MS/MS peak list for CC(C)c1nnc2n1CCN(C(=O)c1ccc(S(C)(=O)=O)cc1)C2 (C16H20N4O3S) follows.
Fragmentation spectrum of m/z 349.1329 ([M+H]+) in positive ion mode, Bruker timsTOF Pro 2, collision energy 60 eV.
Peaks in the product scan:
270.1473 47
184.0867 22
183.0121 158
165.1138 20
121.0292 999
120.0209 52
107.0493 25
104.0260 298
93.0339 337
92.0261 101
78.0466 25
77.0387 35
76.0313 88
65.0392 26
Ion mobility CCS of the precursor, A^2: 191.9
